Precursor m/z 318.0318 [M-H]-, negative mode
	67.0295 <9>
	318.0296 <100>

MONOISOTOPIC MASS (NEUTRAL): 319.0392. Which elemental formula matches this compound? C14H11Cl2N5. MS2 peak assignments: 67.0295 C3H3N2-. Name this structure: N-[(2,4-dichlorophenyl)methyl]-6-(1H-imidazol-1-yl)pyrimidin-4-amine. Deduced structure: c1(Cl)cc(Cl)ccc1CNc1cc(-n2ccnc2)ncn1. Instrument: Orbitrap ID-X. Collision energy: stepped or merged NCE 20/30/60.
